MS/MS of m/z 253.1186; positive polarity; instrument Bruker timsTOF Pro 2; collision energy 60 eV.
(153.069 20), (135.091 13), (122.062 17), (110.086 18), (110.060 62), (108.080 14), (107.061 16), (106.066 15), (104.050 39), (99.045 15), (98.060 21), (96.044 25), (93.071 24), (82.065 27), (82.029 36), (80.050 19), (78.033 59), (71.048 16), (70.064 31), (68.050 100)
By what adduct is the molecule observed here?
[M+H]+
Give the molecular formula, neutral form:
C12H16N2O4
Identify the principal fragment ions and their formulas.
110.060 C6H8NO+, 82.029 C4H4NO+, 78.033 C5H4N+, 70.064 C4H8N+, 68.050 C4H6N+
Peaks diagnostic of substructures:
70.064 = pyrrolinium (proline/pyrrolidine immonium)
Resolved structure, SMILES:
Cc1noc(C)c1CC(=O)N1CCC(C(=O)O)C1
What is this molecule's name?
1-[2-(3,5-dimethyl-1,2-oxazol-4-yl)acetyl]pyrrolidine-3-carboxylic acid
